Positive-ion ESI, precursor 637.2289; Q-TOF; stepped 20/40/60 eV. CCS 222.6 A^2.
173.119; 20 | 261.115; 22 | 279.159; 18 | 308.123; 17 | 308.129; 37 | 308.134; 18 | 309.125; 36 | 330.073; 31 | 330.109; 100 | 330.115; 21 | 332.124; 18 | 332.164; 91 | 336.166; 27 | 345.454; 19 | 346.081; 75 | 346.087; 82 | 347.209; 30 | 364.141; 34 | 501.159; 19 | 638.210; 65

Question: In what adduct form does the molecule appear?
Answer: [2M+Na]+
Question: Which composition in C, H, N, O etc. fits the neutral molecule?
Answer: C19H17NO3
Question: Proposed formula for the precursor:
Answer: C38H34N2NaO6+
Question: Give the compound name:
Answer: 5,7-dimethyl-N-(3-methylphenyl)-4-oxo-4H-chromene-2-carboxamide
Question: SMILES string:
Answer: c1(NC(=O)c2cc(=O)c3c(C)cc(C)cc3o2)cccc(C)c1
